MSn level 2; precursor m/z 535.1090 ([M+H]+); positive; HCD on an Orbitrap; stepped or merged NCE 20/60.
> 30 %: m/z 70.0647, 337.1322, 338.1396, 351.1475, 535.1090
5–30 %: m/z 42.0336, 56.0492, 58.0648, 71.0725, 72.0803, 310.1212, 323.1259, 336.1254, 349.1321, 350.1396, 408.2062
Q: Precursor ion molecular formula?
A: C25H24IN6+
Q: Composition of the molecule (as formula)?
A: C25H23IN6
Q: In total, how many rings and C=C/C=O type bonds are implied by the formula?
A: 17
Q: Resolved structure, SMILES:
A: C1CN(C)CCN1c1ccc2nc(-c3ccc4nc(-c5ccccc5I)[nH]c4c3)[nH]c2c1
Q: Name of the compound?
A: ortho-iodoHoechst 33258
